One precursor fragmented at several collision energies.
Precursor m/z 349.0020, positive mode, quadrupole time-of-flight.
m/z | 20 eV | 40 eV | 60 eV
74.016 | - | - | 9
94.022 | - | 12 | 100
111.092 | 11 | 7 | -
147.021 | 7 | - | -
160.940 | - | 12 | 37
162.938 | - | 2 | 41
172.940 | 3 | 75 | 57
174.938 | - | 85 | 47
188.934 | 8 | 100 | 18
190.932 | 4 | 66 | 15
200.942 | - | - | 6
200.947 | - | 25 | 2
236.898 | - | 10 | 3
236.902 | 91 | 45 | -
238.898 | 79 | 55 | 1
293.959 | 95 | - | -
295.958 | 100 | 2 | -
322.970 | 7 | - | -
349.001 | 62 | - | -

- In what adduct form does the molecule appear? [M+H]+
- Product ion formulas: 293.959 C9H10BrFNO2S+, 236.902 C6H3BrFO2S+, 172.940 C6H3BrF+, 111.092 C6H11N2+, 94.022 C6H3F+
- What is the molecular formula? C12H14BrFN2O2S
- Compound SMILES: CCN(CC(C)C#N)S(=O)(=O)c1ccc(Br)cc1F
- Which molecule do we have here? 4-bromo-N-(2-cyano-2-methylethyl)-N-ethyl-2-fluorobenzene-1-sulfonamide
